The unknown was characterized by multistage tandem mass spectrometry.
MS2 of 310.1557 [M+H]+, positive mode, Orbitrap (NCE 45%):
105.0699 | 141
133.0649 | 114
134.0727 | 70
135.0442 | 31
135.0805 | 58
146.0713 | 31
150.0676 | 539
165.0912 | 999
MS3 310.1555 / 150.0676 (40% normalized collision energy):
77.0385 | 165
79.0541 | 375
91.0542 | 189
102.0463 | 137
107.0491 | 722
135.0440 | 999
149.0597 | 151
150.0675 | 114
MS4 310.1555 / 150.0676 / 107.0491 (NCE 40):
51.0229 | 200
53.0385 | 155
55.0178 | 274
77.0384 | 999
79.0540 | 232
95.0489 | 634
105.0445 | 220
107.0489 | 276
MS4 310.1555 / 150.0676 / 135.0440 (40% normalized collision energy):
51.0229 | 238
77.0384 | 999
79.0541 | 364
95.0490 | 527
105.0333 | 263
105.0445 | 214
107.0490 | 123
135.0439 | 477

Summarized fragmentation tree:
C18H20N3O2+, minus C9H10N3 gives C9H10O2+, minus C2H3O gives C7H7O+
C18H20N3O2+, minus C9H10N3 gives C9H10O2+, minus CH3 gives C8H7O2+
formula	C18H19N3O2
smiles	COc1ccc(CCNc2cnc3ccccc3n2)cc1OC
name	N-[2-(3,4-dimethoxyphenyl)ethyl]quinoxalin-2-amine
